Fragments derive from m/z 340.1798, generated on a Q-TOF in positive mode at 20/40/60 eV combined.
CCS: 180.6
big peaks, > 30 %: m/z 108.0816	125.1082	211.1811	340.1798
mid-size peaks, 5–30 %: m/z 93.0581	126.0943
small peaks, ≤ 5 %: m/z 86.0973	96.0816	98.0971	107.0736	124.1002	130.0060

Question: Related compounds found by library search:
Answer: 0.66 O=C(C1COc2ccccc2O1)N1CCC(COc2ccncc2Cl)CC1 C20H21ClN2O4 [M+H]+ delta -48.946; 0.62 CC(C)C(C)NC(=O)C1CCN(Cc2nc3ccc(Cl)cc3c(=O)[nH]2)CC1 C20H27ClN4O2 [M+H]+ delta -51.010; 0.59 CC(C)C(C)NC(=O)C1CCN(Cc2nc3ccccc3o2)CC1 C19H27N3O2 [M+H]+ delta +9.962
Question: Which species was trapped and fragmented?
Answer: [M+H]+
Question: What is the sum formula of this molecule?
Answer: C17H26ClN3O2
Question: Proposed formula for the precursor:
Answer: C17H27ClN3O2+
Question: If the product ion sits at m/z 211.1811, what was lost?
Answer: C5H4ClNO
Question: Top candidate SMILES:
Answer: c1(Cl)cccnc1OCC(C)(CC)NC(=O)C1CCN(C)CC1
